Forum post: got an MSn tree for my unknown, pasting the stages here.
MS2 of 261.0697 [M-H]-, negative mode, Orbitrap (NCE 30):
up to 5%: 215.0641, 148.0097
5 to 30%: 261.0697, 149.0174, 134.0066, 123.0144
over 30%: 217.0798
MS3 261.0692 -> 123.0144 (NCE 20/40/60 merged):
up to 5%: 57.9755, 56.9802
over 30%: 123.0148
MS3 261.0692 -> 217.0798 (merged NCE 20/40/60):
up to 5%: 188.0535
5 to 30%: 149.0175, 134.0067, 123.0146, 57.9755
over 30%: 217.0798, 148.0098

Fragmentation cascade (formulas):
C13H13N2O2S- -(CO2)-> C12H13N2S-
1. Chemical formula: C13H14N2O2S
2. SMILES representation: O=C(O)C1CCN(c2nc3ccccc3s2)CC1
